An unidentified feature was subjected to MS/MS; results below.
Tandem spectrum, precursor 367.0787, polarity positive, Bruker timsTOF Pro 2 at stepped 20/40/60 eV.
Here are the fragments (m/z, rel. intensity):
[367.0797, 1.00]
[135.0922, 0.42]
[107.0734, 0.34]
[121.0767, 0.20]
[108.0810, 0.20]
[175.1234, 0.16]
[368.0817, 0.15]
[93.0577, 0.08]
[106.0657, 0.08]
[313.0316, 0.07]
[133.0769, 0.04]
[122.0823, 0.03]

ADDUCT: [M+H]+
FORMULA: C16H18N2O4S2
SMILES: Cc1ccc(CN(CC2CC2)S(=O)(=O)c2csc(C(=O)O)c2)cn1
